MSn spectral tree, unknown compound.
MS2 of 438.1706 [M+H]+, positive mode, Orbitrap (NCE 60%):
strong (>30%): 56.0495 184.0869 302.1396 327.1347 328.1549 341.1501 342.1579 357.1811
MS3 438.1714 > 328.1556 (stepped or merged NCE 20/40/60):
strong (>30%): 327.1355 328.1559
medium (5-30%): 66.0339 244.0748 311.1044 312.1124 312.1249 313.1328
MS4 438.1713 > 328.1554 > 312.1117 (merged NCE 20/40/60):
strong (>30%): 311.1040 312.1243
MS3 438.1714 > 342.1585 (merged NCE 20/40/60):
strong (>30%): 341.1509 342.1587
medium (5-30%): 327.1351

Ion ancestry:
C21H24N7O2S+ -(CH6N2O2S)-> C20H18N5+
C21H24N7O2S+ -(CH6NO2S)-> C20H18N6+
Formula: C21H23N7O2S
Smiles: Cc1ccc(Nc2nccc(N(C)c3ccc4c(C)n(C)nc4c3)n2)cc1S(N)(=O)=O
Name: Pazopanib
